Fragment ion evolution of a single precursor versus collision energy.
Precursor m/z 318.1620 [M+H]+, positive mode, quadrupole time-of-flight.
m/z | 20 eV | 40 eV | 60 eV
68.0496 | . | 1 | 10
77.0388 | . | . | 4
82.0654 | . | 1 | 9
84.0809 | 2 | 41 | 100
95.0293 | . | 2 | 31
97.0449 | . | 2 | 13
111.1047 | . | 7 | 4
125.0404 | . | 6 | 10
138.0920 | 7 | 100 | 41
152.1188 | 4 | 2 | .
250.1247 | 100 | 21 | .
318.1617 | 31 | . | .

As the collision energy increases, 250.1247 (C14H17FNO2+) gives way to 84.0809 (C5H10N+) as the dominant ion.
Fragments	250.1247 C14H17FNO2+; 97.0449 C6H6F+; 95.0293 C6H4F+; 84.0809 C5H10N+
Formula	C17H20FN3O2
Name	3-(3-fluorophenoxy)-1-{2-[(1H-pyrazol-1-yl)methyl]pyrrolidin-1-yl}propan-1-one
Smiles	n1cccn1CC1CCCN1C(=O)CCOc1cccc(F)c1
